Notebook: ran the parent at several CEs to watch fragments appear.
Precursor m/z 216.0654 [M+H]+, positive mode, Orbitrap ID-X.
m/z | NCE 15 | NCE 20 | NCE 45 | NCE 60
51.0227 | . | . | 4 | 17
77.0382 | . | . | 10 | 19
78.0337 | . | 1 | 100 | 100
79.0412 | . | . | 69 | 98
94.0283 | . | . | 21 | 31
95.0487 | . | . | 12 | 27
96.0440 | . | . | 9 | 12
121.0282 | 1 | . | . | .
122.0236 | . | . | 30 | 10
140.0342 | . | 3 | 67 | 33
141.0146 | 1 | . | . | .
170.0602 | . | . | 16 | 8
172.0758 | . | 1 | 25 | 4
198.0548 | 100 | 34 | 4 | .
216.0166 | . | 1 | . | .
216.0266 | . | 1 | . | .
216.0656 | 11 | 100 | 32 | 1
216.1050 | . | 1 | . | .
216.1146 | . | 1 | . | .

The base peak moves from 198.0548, C12H8NO2+, at the lowest energy to 78.0337, C5H4N+, at the highest.
FRAGMENTS	198.0548 C12H8NO2+, 172.0758 C11H10NO+, 170.0602 C11H8NO+, 140.0342 C6H6NO3+, 122.0236 C6H4NO2+, 96.0440 C5H6NO+, 95.0487 C6H7O+, 94.0283 C5H4NO+
FORMULA	C12H9NO3
SMILES	O=C(O)c1ccncc1Oc1ccccc1
